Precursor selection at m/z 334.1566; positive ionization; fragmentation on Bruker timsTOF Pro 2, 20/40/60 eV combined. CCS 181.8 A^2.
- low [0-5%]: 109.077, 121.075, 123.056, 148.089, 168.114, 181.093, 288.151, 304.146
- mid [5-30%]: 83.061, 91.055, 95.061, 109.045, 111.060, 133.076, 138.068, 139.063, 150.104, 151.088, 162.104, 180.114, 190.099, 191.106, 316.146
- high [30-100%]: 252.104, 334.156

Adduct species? [M+H]+. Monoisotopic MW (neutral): 333.1489. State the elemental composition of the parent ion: C17H21FN3O3+. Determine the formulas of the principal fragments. 316.146 C17H19FN3O2+, 252.104 C13H15FNO3+, 133.076 C8H9N2+, 121.075 C7H9N2+, 111.060 C7H8F+, 109.045 C7H6F+, 95.061 C5H7N2+, 83.061 C4H7N2+. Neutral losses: H2O (water) to 316.146. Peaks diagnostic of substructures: 109.045 = fluorobenzyl. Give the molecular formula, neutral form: C17H20FN3O3. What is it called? 2-(2-fluoro-5-methylphenoxy)-N-[(2S,3S)-2-(1-methyl-1H-pyrazol-5-yl)oxolan-3-yl]acetamide. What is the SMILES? c1cc(C)cc(OCC(=O)NC2CCOC2c2ccnn2C)c1F.
